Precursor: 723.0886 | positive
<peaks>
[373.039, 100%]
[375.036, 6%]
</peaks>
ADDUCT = [2M+Na]+
NEUTRAL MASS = 350.0492
FORMULA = C16H15ClN2O3S
RDBE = 10
INSTRUMENT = Bruker timsTOF Pro 2
COLLISION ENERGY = 20 eV
CCS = 237.3
